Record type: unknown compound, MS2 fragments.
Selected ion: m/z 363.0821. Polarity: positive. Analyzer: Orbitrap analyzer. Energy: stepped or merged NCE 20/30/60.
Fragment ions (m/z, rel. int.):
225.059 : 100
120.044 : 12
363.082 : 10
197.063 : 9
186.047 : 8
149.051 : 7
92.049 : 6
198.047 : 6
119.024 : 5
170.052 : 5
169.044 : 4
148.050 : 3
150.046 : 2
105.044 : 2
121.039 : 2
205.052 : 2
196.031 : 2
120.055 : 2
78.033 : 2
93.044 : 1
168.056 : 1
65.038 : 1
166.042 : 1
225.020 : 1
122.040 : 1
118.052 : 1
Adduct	[M+H]+
Neutral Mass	362.0746
Precursor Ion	C17H14ClF2N4O+
Fragments	198.047 C8H6F2N3O+; 197.063 C8H7F2N4+; 170.052 C7H6F2N3+
Formula	C17H13ClF2N4O
Rdbe	12
Groups	amide, benzene ring, pyridine, aryl chloride
Smiles	O=C(c1ccc2nnc(C(F)F)n2c1)N1CCC1c1ccc(Cl)cc1
